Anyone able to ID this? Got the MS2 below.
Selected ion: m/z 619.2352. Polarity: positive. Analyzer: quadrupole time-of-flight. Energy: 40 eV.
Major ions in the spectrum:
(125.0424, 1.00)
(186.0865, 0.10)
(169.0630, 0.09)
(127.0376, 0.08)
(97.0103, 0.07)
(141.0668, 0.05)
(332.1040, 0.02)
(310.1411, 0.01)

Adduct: [2M+H]+. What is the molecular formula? C14H19N3O3S. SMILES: C=CCNC(=O)C(=O)NCC(=O)NC(CC)c1cccs1. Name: N-(prop-2-en-1-yl)-N'-({[1-(thiophen-2-yl)propyl]carbamoyl}methyl)ethanediamide.
